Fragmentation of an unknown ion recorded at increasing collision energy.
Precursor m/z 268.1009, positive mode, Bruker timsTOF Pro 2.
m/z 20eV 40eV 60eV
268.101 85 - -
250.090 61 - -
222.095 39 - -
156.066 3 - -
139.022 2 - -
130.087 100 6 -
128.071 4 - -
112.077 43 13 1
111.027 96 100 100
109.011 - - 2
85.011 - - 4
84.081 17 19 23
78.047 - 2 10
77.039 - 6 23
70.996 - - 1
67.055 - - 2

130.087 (C6H12NO2+) dominates at low energy and 111.027 (C6H7S+) at high energy.
Question: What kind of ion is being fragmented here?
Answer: [M+H]+
Question: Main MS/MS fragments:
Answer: 250.090 C13H16NO2S+; 222.095 C12H16NOS+; 130.087 C6H12NO2+; 112.077 C6H10NO+; 111.027 C6H7S+; 84.081 C5H10N+; 77.039 C6H5+
Question: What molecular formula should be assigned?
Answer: C13H17NO3S
Question: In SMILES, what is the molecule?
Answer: CC(C(=O)N1CCCC(C(=O)O)C1)c1cccs1
